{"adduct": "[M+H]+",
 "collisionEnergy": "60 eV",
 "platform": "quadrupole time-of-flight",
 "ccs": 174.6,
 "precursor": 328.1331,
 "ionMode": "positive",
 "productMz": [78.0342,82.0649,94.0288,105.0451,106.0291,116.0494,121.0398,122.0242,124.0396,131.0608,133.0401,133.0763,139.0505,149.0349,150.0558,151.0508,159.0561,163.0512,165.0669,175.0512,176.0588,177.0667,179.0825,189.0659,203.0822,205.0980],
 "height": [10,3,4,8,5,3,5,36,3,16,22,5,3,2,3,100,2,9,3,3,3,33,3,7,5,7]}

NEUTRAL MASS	327.1253
FORMULA	C14H21N3O4S
RDBE	6
SMILES	CCOC(=O)c1ccc(N2CCC(NS(C)(=O)=O)CC2)nc1
NAME	ethyl 6-(4-methanesulfonamidopiperidin-1-yl)pyridine-3-carboxylate
